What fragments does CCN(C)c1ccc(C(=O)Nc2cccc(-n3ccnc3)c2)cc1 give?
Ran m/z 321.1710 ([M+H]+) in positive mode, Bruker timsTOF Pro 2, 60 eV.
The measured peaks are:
- s [>30%]: 77.039 [C6H5+],79.055 [C6H7+],104.050 [C7H6N+],106.066 [C7H8N+],132.045 [C8H6NO+],132.069 [C8H8N2+],134.061 [C8H8NO+],159.080,162.092 [C10H12NO+],186.068 [C10H8N3O+],291.125 [C17H15N4O+]
- m [5-30%]: 119.073 [C8H9N+],120.044 [C7H6NO+],131.061 [C8H7N2+],160.087 [C9H10N3+],161.071 [C9H9N2O+]
